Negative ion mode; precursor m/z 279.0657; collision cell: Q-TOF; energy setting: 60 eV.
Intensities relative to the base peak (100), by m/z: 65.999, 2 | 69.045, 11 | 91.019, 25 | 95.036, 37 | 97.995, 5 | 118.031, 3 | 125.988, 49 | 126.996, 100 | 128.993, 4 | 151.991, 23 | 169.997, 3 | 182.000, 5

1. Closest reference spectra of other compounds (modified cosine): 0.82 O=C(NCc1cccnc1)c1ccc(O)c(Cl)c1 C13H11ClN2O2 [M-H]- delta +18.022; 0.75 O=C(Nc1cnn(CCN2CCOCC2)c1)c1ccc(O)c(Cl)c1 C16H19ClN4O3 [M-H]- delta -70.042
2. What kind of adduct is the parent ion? [M-H]-
3. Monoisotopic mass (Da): 280.0727
4. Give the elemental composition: C12H13ClN4O2
5. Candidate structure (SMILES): CCn1cnnc1CNC(=O)c1cc(Cl)ccc1O
